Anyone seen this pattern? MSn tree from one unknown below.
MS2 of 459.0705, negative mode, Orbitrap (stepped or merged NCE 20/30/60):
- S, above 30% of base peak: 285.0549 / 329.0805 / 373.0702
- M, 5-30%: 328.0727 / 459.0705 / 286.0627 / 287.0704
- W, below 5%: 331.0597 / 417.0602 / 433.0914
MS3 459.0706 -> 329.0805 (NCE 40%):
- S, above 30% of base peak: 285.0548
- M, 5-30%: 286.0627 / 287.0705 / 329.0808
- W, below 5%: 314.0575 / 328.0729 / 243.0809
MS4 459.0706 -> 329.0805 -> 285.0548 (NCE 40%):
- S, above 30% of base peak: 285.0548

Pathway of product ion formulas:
C25H15O9- -(C4H2O5)-> C21H13O4- -(C2H4O)-> C19H9O3-
1. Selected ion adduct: [M-H]-
2. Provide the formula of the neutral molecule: C25H16O9
3. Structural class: 1-benzopyrans
4. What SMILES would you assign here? CC(=O)Oc1ccc2c(c1)Oc1cc(OC(C)=O)ccc1C21OC(=O)c2ccc(C(=O)O)cc21
5. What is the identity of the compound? 6-Carboxyfluorescein diacetate
